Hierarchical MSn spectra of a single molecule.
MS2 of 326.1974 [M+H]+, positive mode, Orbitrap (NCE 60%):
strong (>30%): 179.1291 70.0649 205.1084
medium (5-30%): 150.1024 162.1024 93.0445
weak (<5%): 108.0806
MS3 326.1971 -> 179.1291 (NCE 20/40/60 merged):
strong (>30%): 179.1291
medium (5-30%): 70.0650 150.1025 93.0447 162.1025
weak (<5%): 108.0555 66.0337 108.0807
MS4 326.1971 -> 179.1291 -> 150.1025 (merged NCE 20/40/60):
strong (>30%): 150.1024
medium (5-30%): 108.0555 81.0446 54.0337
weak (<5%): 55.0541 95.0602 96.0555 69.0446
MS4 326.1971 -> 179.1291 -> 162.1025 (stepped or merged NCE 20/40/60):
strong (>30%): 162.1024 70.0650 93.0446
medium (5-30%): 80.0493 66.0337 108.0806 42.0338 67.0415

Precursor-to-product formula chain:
C18H24N5O+ -(C9H9NO)-> C9H15N4+ -(CH3N)-> C8H12N3+
C18H24N5O+ -(C9H9NO)-> C9H15N4+ -(H3N)-> C9H12N3+
1. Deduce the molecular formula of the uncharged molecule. C18H23N5O
2. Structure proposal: Cc1ccc(NC(=O)NCc2nccc(N3CCCC3)n2)c(C)c1
